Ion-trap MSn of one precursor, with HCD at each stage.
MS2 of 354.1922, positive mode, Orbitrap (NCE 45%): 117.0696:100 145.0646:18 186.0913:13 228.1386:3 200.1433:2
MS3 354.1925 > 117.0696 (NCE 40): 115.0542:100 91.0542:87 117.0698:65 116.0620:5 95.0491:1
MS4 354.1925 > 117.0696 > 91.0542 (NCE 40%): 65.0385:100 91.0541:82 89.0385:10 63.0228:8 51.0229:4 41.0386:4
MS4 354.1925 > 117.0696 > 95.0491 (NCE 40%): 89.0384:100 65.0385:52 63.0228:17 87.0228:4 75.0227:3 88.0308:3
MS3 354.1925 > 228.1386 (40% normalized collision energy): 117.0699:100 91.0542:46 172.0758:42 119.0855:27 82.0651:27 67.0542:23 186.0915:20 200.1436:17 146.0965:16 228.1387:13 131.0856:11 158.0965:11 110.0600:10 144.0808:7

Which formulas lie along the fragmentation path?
C19H24N5O2+ -(C10H15N5O2)-> C9H9+ -(C2H2)-> C7H7+
C19H24N5O2+ -(C4H6N4O)-> C15H18NO+
Adduct: [M+H]+
Formula: C19H23N5O2
Smiles: NC(=O)c1ncn(C2CCN(C(=O)C3(c4ccccc4)CC3)CC2)c1N
